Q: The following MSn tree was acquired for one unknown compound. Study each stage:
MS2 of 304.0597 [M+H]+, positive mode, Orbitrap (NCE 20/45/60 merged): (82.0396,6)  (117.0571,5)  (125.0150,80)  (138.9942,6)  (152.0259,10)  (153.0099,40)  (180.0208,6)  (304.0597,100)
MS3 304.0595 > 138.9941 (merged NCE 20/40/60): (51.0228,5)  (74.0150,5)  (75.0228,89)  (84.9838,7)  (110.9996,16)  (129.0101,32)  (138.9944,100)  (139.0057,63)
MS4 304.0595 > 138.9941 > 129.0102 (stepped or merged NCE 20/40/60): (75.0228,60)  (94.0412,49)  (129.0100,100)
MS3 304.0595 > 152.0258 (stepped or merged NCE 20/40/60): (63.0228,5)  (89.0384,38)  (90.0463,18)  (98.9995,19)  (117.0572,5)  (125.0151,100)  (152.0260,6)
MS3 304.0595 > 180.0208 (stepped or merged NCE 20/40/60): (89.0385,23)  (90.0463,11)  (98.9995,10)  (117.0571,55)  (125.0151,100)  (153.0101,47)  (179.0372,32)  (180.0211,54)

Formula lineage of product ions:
C13H11ClN5O2+ -(C6H7N5O)-> C7H4ClO+
Question: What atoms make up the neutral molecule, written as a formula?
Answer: C13H10ClN5O2
Question: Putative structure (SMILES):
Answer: O=c1c2nnn(C)c2ncn1CC(=O)c1ccc(Cl)cc1
